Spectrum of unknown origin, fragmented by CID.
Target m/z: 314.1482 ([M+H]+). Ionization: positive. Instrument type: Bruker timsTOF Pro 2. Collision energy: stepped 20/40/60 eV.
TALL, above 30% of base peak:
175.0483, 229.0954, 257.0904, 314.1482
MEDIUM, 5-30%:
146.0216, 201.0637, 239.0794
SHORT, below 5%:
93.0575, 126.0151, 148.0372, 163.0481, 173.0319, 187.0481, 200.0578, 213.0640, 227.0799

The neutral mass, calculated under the [M+H]+ assumption, is 314.1482 - 1.0073 = 313.1409 Da.
formula_candidates=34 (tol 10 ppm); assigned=C15H18F3N3O; error=+2.3 ppm; rdbe=7
Fragment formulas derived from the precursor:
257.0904 C12H12F3N2O+, loss of C3H7N
239.0794 C12H10F3N2+, loss of C3H9NO
229.0954 C11H12F3N2+, loss of C4H7NO
227.0799 C11H10F3N2+, loss of C4H9NO
213.0640 C10H8F3N2+, loss of C5H11NO
201.0637 C9H8F3N2+, loss of C6H11NO
175.0483 C7H6F3N2+, loss of C8H13NO
163.0481 C6H6F3N2+, loss of C9H13NO
146.0216 C6H3F3N+, loss of C9H16N2O
Bond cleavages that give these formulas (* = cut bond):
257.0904 *C(=O)C1CCN(c2cc(C(F)(F)F)ccn2)CC1
229.0954 *C1CCN(c2cc(C(F)(F)F)ccn2)CC1
227.0799 *C1CCN(c2cc(C(F)(F)F)ccn2)CC1
213.0640 *CCN(CC*)c1cc(C(F)(F)F)ccn1
Record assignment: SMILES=FC(F)(F)c1ccnc(N2CCC(C(=O)NC3CC3)CC2)c1; formula=C15H18F3N3O
